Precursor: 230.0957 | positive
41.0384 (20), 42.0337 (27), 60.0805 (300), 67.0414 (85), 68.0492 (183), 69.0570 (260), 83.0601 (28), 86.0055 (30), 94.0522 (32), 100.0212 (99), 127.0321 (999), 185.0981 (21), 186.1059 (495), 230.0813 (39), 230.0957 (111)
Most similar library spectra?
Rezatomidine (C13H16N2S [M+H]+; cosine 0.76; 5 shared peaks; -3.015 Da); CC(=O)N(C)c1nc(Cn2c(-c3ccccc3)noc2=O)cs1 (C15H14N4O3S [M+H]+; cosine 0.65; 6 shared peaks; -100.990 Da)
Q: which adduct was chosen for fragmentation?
[M]+
Based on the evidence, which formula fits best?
C9H16N3O2S+
Formula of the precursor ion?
C9H16N3O2S+
Label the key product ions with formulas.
186.1059 C8H16N3S+, 127.0321 C5H7N2S+, 69.0570 C4H7N+, 68.0492 C4H6N+, 60.0805 C3H10N+
Ontology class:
Organic acids and derivatives > Carboxylic acids and derivatives > Amino acids, peptides, and analogues
NP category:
Alkaloids / Histidine alkaloids
Assigned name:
trimethyl-[(2S)-1-oxidanyl-1-oxidanylidene-3-(2-sulfanylidene-1,3-dihydroimidazol-4-yl)propan-2-yl]azanium
SMILES:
C[N+](C)(C)C(Cc1c[nH]c(=S)[nH]1)C(=O)O
Instrument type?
Orbitrap ID-X
Collision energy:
merged NCE 20/30/60
